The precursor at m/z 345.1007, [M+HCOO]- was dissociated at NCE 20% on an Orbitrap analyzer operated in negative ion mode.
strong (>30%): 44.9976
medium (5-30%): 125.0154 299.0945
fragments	299.0945 C17H16ClN2O-
neutral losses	CH2O2 (formic acid from the adduct) to 299.0945
formula	C17H17ClN2O
rdbe	10
groups	amide, benzene ring, pyridine, aryl chloride
smiles	O=C(Cc1ccc(Cl)cc1)NCc1cncc(C2CC2)c1
